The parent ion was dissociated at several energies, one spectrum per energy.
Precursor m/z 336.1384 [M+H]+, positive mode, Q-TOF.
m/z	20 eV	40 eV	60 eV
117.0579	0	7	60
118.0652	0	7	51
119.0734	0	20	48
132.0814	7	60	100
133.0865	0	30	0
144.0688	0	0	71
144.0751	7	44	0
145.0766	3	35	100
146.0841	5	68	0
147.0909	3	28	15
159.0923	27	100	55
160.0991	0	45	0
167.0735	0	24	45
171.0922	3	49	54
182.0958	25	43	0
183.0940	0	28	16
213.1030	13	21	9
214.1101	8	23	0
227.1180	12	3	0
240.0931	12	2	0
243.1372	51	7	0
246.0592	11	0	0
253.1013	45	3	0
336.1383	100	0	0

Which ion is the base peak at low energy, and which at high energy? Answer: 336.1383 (C16H22N3O3S+) and 132.0814 (C9H10N+), respectively.
Fragments: 253.1013 C12H17N2O2S+, 240.0931 C11H16N2O2S+, 227.1180 C14H15N2O+, 214.1101 C13H14N2O+, 213.1030 C13H13N2O+, 183.0940 C9H15N2S+, 171.0922 C11H11N2+, 159.0923 C10H11N2+
Formula: C16H21N3O3S
Smiles: CCS(=O)(=O)N1CCc2c(cccc2NCc2cc(C)on2)C1
